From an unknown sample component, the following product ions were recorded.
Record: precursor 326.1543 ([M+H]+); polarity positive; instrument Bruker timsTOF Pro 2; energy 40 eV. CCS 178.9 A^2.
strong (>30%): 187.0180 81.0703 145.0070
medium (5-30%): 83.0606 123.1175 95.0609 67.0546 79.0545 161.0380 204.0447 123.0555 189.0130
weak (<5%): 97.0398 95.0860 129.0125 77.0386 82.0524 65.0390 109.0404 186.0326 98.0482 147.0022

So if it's [M+H]+, the molecule itself is 326.1543 - 1.0073 = 325.1470 Da.
Filtering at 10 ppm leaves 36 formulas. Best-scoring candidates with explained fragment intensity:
C15H23N3O3S +3.1 ppm, 98%
C10H24ClN7OS +5.7 ppm, 94%
C12H21F2N3O5 +6.4 ppm, 93%
The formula C15H23N3O3S best accounts for the observed fragments, at +3.1 ppm and RDBE 6.
Interpreting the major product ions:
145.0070 C4H5N2O2S+, loss of C11H19NO
123.1175 C9H15+, loss of C6H9N3O3S
83.0606 C4H7N2+, loss of C11H17NO3S
81.0703 C6H9+, loss of C9H15N3O3S
67.0546 C5H7+, loss of C10H17N3O3S
Structure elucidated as CC(NC(=O)CS(=O)(=O)c1nccn1C)C1CC2CCC1C2; its formula is C15H23N3O3S.
